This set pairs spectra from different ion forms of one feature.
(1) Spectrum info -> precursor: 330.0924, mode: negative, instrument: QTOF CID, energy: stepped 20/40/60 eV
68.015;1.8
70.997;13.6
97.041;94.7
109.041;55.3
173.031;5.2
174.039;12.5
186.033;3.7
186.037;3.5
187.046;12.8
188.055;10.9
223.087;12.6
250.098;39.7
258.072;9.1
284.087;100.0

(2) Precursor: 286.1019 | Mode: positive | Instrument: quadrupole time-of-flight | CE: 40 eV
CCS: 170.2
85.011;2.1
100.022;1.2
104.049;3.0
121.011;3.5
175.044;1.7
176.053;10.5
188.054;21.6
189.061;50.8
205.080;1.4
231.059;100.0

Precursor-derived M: 285.0942 from 330.0924 as [M+HCOO]-, 285.0946 from 286.1019 as [M+H]+.
- Based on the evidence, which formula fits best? C15H15N3OS
- What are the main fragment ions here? from the [M+HCOO]- precursor, 284.087 C15H14N3OS-; 188.055 C11H10NS-; 174.039 C10H8NS-; 109.041 C5H5N2O-; 97.041 C4H5N2O-
- SMILES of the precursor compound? C#CCNC(=O)NCc1sc(-c2ccccc2)nc1C
